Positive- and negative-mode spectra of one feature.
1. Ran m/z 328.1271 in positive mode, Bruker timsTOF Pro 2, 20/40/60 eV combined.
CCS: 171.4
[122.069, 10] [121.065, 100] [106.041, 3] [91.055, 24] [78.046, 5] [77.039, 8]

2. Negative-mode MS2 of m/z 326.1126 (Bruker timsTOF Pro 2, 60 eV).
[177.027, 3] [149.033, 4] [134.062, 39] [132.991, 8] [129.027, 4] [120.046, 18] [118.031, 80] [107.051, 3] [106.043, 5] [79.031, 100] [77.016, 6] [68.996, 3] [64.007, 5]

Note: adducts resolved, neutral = 327.1198 from 328.1271 as [M+H]+; 327.1199 from 326.1126 as [M-H]-.
Formula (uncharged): C15H16F3N3O2. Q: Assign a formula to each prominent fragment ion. from the [M+H]+ precursor, 121.065 C8H9O+; 91.055 C7H7+; 77.039 C6H5+. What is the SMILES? COc1cccc(CN(C)C(=O)c2[nH]nc(C(F)(F)F)c2C)c1.
